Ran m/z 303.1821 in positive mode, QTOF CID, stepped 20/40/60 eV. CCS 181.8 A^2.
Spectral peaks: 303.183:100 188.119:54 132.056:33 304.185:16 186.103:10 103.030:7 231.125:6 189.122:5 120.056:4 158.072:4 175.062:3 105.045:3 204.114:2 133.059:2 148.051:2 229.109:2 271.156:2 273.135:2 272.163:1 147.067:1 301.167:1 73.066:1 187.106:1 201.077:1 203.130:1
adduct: [M+H]+
formula: C16H22N4O2
groups: methoxy, aniline nitrogen, pyridine, piperidine
smiles: COC(C)(C)c1nc(-c2ccc(N3CCCCC3)nc2)no1
name: 5-[5-(2-methoxypropan-2-yl)-1,2,4-oxadiazol-3-yl]-2-(piperidin-1-yl)pyridine
